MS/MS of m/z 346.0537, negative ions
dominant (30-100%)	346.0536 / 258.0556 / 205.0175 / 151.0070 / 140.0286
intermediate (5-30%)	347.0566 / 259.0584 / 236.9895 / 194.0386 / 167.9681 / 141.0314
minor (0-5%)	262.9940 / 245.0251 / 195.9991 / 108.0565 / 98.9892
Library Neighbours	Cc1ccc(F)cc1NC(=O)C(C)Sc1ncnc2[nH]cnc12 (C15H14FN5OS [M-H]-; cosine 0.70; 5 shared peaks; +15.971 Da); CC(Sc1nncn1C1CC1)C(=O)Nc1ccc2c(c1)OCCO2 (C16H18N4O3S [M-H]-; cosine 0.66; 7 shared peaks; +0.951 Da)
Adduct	[M-H]-
Candidate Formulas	C15H14ClN5OS (+0.6 ppm), C12H9N7O6 (-1.3 ppm), C11H13N3O10 (+2.5 ppm), C15H11ClFN5O2 (+7.0 ppm); 104 CHNOPSFCl formulas within 10 ppm
Formula	C15H14ClN5OS
Fragments	236.9895 C10H6ClN2OS-; 205.0175 C10H6ClN2O-; 194.0386 C8H8N3OS-; 151.0070 C7H4ClN2-; 140.0286 C5H6N3S-; 108.0565 C5H6N3-
Smiles	C=CCn1cnnc1SC(C)C(=O)Nc1ccc(C#N)c(Cl)c1
Instrument	Bruker timsTOF Pro 2
Collision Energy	20 eV
Ccs	177.0
